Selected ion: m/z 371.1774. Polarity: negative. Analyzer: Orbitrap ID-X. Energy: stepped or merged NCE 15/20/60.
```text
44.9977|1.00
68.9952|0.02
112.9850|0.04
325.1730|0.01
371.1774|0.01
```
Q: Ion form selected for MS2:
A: [M+HCOO]-
Q: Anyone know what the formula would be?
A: C17H24F2N2O2
Q: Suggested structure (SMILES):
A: CCC1(CO)CCN(C(=O)NC(C)c2ccc(F)cc2F)CC1
Q: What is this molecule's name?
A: N-[(1R)-1-(2,4-difluorophenyl)ethyl]-4-ethyl-4-(hydroxymethyl)piperidine-1-carboxamide
